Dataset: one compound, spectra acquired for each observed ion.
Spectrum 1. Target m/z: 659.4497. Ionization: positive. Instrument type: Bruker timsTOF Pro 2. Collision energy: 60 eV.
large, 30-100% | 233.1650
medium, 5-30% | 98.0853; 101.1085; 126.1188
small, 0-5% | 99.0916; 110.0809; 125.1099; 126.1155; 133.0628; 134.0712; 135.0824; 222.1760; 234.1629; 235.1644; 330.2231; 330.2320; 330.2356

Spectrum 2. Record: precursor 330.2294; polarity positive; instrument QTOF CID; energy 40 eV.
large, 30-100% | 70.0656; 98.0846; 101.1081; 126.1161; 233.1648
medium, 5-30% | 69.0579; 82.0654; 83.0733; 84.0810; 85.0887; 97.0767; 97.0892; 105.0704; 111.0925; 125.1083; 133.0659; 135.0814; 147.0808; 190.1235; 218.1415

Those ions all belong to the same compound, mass 329.2212 from 659.4497 as [2M+H]+, 329.2221 from 330.2294 as [M+H]+.
What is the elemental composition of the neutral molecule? C18H27N5O. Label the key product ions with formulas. from the [M+H]+ precursor, 233.1648 C14H21N2O+; 126.1161 C7H14N2+; 101.1081 C5H13N2+; 98.0846 C5H10N2+; 70.0656 C4H8N+. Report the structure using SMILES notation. C1CN(CCOc2cccc(C)c2)CCN1Cc1nnc(C)n1C. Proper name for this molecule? 1-[(4,5-dimethyl-4H-1,2,4-triazol-3-yl)methyl]-4-[2-(3-methylphenoxy)ethyl]piperazine.
